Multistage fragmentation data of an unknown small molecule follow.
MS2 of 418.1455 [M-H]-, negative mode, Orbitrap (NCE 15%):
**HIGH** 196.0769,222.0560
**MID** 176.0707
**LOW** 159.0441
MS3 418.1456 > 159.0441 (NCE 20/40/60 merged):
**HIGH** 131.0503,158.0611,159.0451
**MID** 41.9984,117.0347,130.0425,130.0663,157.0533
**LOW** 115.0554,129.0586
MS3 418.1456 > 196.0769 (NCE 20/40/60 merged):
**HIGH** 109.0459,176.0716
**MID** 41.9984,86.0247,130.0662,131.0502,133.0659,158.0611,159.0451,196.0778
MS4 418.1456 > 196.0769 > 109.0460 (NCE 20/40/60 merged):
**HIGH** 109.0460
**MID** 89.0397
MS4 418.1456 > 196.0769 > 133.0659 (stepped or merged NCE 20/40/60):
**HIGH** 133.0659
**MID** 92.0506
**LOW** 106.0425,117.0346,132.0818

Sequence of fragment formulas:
C25H21FNO4- -(C15H14FNO2)-> C10H7O2-
Formula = C25H22FNO4
Smiles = CC(Cc1ccccc1F)(NC(=O)OCC1c2ccccc2-c2ccccc21)C(=O)O
